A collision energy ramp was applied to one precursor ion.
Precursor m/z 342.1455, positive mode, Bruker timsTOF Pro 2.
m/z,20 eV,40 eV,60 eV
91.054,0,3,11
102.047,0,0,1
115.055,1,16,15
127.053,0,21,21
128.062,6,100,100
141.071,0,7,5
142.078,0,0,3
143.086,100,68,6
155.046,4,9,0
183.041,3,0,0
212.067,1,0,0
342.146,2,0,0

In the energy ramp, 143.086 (C11H11+) starts as the base peak and 128.062 (C10H8+) ends as it.
- Which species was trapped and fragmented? [M+H]+
- Which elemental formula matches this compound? C18H19N3O4
- SMILES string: CCN1C(=O)C(=O)N(CC(=O)N2CC=C(c3ccccc3)CC2)C1=O
